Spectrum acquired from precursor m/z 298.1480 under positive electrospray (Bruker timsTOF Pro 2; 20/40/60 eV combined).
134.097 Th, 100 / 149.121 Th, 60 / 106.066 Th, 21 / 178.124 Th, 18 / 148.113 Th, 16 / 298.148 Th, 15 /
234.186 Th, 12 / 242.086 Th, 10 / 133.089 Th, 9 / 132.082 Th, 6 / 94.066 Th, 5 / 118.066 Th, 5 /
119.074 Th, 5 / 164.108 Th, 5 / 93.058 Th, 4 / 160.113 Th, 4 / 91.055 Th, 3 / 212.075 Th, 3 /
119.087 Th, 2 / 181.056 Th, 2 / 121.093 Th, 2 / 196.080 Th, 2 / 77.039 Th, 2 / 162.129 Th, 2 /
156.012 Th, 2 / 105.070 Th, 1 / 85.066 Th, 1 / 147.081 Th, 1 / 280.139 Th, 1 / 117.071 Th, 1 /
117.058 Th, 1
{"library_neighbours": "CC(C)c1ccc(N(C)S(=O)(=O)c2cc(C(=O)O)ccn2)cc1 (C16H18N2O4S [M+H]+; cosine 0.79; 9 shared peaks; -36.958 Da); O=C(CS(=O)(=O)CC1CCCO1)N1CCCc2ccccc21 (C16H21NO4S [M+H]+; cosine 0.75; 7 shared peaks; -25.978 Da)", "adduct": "[M+H]+", "neutral_mass": "297.1399", "formula": "C15H23NO3S", "fragments": "149.121 C10H15N+, 148.113 C10H14N+, 134.097 C9H12N+", "smiles": "CC(C)(C)c1ccc(NS(=O)(=O)CC2CCCO2)cc1", "name": "N-(4-tert-butylphenyl)-1-(oxolan-2-yl)methanesulfonamide"}
